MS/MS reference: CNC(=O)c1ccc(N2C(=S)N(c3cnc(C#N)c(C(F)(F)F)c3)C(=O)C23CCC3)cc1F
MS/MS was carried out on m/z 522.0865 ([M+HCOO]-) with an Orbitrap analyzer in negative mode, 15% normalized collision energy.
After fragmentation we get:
major, >30%: m/z 44.9978; 249.1034; 337.0704; 478.0952
moderate, 5-30%: m/z 437.0703; 476.0789
